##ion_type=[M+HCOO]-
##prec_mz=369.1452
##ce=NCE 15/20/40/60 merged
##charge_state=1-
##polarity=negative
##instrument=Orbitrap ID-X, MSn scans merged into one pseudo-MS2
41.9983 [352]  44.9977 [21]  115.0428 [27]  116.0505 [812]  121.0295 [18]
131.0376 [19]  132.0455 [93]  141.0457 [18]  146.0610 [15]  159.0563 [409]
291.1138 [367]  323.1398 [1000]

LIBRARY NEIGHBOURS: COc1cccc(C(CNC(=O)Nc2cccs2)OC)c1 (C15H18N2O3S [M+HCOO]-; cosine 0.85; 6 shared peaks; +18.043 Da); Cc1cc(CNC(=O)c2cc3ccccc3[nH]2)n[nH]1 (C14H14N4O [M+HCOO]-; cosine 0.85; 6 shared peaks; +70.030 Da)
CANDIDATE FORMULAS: C11H21F5N2O3 (-0.7 ppm), C11H24N4O5S (+0.8 ppm), C19H20N2O3 (-1.2 ppm); 22 CHNOPSFCl formulas within 5 ppm
FORMULA: C19H20N2O3
FRAGMENTS: 323.1398 C19H19N2O3-; 159.0563 C9H7N2O-; 116.0505 C8H6N-
GROUPS: amide, methoxy, benzene ring, indole
SMILES: c1ccc2[nH]c(C(=O)NCC(OC)c3cccc(OC)c3)cc2c1
